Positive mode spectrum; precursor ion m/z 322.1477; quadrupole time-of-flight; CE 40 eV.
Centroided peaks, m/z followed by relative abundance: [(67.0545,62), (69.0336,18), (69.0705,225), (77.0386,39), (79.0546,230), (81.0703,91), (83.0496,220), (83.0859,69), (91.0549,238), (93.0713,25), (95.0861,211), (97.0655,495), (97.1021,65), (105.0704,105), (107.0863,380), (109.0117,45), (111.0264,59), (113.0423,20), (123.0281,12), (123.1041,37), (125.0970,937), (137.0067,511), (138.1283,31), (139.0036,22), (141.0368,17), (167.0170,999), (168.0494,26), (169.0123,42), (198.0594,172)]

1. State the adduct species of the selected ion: [M+H]+
2. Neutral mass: 321.1399
3. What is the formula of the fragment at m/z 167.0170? C8H7O2S+
4. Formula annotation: C17H23NO3S
5. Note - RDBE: 7
6. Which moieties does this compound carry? amide; thiophene
7. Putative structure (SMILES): CN(C(=O)c1cc2c(s1)CCOC2)C1C2CCOC2C1(C)C
